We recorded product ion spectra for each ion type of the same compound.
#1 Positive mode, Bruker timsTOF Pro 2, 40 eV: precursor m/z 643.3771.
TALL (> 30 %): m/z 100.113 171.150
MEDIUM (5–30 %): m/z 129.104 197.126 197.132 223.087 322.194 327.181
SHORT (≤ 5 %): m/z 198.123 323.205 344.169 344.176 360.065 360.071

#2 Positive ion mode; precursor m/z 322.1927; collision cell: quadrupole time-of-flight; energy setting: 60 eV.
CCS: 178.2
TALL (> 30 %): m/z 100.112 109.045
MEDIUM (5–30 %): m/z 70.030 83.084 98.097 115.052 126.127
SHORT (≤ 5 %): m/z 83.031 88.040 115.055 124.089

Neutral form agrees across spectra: 321.1849 from 643.3771 as [2M+H]+, 321.1854 from 322.1927 as [M+H]+.
Q: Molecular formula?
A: C17H24FN3O2
Q: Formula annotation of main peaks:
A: from the [2M+H]+ precursor, 223.087 C11H12FN2O2+, 171.150 C9H19N2O+, 100.113 C6H14N+
Q: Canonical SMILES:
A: CC(NC(=O)NCc1cccc(F)c1)C(=O)N1CCCCC1C
